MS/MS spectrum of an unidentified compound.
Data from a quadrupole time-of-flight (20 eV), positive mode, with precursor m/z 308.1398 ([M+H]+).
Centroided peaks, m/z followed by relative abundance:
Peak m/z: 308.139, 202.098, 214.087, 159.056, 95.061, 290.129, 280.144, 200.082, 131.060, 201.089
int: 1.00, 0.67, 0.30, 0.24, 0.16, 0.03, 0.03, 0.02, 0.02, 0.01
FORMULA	C18H17N3O2
SMILES	O=c1cc(CN2CCOc3ccccc3C2)nc2ccccn12
